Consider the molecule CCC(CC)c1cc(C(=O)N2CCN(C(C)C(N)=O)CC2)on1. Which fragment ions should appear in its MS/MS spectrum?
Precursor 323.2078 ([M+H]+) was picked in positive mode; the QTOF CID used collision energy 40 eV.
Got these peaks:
68.014 9
70.066 11
84.081 8
98.061 14
111.092 4
112.100 5
113.108 100
138.056 3
138.092 31
139.051 6
141.103 7
165.067 31
208.109 78
209.119 18
235.144 26
278.186 31
CCS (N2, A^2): 190.5
